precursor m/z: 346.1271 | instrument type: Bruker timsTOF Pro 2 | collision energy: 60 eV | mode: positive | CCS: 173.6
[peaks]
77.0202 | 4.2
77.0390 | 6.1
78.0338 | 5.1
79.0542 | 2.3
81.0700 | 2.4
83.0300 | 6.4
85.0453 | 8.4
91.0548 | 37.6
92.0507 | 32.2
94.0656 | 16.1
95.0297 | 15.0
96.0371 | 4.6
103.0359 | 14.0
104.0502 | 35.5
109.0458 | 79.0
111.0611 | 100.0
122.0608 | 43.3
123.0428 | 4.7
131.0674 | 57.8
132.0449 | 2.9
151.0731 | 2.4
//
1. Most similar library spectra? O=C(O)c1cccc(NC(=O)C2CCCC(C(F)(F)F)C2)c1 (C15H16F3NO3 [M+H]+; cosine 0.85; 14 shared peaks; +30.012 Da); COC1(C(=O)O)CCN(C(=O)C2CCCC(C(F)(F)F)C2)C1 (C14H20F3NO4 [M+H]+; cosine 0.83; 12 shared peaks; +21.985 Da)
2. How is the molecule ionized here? [M+H]+
3. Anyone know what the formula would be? C16H18F3NO4
4. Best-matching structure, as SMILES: O=C(O)COc1cccc(NC(=O)C2CCCCC2C(F)(F)F)c1
